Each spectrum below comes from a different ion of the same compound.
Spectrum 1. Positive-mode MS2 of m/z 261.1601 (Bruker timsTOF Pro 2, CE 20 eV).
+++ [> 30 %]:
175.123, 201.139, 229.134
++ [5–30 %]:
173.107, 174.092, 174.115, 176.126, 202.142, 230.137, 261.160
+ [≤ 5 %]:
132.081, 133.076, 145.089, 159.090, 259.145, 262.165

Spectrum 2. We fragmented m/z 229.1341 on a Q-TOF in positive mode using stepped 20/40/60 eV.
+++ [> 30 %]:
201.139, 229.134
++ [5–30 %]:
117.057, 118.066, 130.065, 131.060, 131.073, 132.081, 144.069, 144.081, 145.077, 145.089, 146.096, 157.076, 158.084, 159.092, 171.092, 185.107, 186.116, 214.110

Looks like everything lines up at 260.1528 from 261.1601 as [M+H]+, 260.1530 from 229.1341 as [M+H-CH3OH]+ neutral.
Write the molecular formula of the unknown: C15H20N2O2. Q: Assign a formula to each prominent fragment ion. from the [M+H-CH3OH]+ precursor, 201.139 C13H17N2+, 159.092 C10H11N2+, 131.073 C9H9N+, 130.065 C9H8N+, 117.057 C8H7N+. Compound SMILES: COC(C)C(=O)N1CCN(C2CC2)c2ccccc21.
